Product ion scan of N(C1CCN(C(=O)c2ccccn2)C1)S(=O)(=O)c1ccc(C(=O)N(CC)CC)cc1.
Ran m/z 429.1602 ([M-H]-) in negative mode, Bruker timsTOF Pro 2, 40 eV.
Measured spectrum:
176.1081 35 C11H14NO-
191.1191 65
192.1031 26
217.1341 18
240.0714 63 C11H14NO3S-
255.0813 52
337.1682 29
429.1618 100 C21H25N4O4S-
CCS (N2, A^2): 207.1
